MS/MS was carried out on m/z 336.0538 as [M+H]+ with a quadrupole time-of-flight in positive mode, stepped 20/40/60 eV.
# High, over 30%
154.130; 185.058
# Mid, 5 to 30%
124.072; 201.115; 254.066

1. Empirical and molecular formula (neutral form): C15H13NO6S
2. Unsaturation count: 10
3. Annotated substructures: carboxylic acid; sulfonamide; benzene ring
4. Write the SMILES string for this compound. O=C(O)c1cccc(CNS(=O)(=O)c2ccc3c(c2)OCO3)c1
